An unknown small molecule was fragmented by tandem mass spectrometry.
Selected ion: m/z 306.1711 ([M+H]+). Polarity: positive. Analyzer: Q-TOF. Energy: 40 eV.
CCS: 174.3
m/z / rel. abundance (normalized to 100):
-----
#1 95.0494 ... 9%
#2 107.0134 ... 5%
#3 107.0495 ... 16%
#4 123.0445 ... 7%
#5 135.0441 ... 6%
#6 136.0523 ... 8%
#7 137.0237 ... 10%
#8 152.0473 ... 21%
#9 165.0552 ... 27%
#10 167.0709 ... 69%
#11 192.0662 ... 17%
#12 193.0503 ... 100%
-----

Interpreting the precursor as [M+H]+ gives M = 306.1711 - 1.0073, i.e. 305.1638 Da.
For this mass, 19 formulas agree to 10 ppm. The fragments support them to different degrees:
C10H23N7O2S +1.4 ppm, 53%
C17H23NO4 +3.7 ppm, 98%
C15H25F2NOS +4.4 ppm, 91%
C11H24N5O3P +7.0 ppm, 44%
C10H20FN7O3 +8.7 ppm, 46%
Second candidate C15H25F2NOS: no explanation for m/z 136.0523. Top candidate C17H23NO4: C8H8O2+.
Fragment-based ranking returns C17H23NO4; error = +3.7 ppm, RDBE = 7.
Reading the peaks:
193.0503 C10H9O4+, loss of C7H15N
192.0662 C10H10NO3+, loss of C7H14O
167.0709 C9H11O3+, loss of C8H13NO
165.0552 C9H9O3+, loss of C8H15NO
137.0237 C7H5O3+, loss of C10H19NO
107.0495 C7H7O+, loss of C10H17NO3
95.0494 C6H7O+, loss of C11H17NO3
Solution: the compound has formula C17H23NO4 and SMILES CCN(C(=O)c1cc(OC)c2c(c1)OCCO2)C1CCCC1.
